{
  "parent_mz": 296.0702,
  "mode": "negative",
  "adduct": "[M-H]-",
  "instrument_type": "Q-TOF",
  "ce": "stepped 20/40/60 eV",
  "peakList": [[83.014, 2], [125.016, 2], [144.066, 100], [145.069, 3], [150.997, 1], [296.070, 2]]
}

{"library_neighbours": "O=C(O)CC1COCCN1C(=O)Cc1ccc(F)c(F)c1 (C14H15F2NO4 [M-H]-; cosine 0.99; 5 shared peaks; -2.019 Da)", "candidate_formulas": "C14H16ClNO4 (+2.3 ppm), C10H9F2N7O2 (-3.7 ppm), C12H13ClFN5O (-6.0 ppm), C9H16FN3O5S (-6.7 ppm), C5H15ClF3N7S (+8.2 ppm); 47 CHNOPSFCl formulas within 10 ppm", "formula": "C14H16ClNO4", "fragments": "144.066 C6H10NO3-", "groups": "carboxylic acid; amide; benzene ring; morpholine; aryl chloride", "smiles": "O=C(O)CC1COCCN1C(=O)Cc1ccc(Cl)cc1"}
